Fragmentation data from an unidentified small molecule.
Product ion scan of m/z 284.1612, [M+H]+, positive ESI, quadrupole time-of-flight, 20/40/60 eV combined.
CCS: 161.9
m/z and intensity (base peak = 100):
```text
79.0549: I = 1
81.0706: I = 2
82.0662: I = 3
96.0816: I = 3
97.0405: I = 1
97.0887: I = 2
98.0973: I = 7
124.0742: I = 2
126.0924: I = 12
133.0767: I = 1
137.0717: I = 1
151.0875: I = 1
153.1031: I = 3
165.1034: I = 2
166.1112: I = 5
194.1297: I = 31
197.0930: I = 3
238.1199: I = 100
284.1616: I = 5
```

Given [M+H]+, one obtains M = 284.1612 - 1.0073 = 283.1539 Da.
Accurate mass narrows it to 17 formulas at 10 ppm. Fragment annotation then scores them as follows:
C13H21N3O4 +2.5 ppm, 99%
C11H23F2N3OS +3.3 ppm, 73%
C8H22ClN7O2 +5.6 ppm, 83%
C12H24F2NO2P +9.4 ppm, 71%
C13H21N3O4 explains the most fragment signal, so it is taken as the formula (+2.5 ppm, 5 rings plus double bonds).
Consistent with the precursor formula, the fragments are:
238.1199 C11H16N3O3+, loss of ethanol (C2H6O)
197.0930 C9H13N2O3+, loss of C4H9NO
194.1297 C10H16N3O+, loss of C3H6O3
126.0924 C7H12NO+, loss of C6H10N2O3
98.0973 C6H12N+, loss of C7H10N2O4
96.0816 C6H10N+, loss of C7H12N2O4
Substructure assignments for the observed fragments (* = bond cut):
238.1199 *CC1CCCCN1C(=O)Cn1nc(C)oc1=O
98.0973 *CC1CCCCN1*
96.0816 *CC1CCCCN1*
On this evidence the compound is 3-{2-[2-(ethoxymethyl)piperidin-1-yl]-2-oxoethyl}-5-methyl-2,3-dihydro-1,3,4-oxadiazol-2-one (C13H21N3O4), SMILES CCOCC1CCCCN1C(=O)Cn1nc(C)oc1=O.
